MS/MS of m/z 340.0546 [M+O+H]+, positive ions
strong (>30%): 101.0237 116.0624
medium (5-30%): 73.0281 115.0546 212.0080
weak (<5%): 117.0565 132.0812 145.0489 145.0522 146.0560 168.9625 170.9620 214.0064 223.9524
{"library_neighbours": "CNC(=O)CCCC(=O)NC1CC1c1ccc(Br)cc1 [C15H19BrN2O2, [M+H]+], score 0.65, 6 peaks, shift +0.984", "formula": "C15H18BrNO2", "fragments": "212.0080 C9H11BrN+; 132.0812 C9H10N+; 116.0624 C9H8+; 115.0546 C9H7+", "rdbe": "7", "smiles": "CCOC1CC1C(=O)NC1CC1c1ccccc1Br", "instrument": "Bruker timsTOF Pro 2", "collision_energy": "40 eV", "ccs": "172.9"}
